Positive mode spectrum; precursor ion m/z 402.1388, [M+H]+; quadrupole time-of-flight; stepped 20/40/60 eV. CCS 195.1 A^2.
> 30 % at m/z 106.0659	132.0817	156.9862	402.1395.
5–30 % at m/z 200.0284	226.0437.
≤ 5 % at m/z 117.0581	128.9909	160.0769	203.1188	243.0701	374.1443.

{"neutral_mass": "401.1306", "fragments": "374.1443 C20H22ClFN3O+, 226.0437 C11H10ClFNO+, 200.0284 C9H8ClFNO+, 156.9862 C7H3ClFO+, 128.9909 C6H3ClF+", "formula": "C21H21ClFN3O2", "rdbe": "12", "groups": "amide; lactam; tertiary amine; benzene ring; piperazine; aryl fluoride; aryl chloride", "smiles": "O=C1Nc2ccccc2CCC1N1CCN(C(=O)c2c(F)cccc2Cl)CC1"}
